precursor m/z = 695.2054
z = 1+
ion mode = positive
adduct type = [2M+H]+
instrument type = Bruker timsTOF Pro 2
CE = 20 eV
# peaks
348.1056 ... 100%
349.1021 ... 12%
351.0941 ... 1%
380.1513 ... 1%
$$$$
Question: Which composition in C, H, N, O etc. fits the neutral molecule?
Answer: C15H16F3NO5
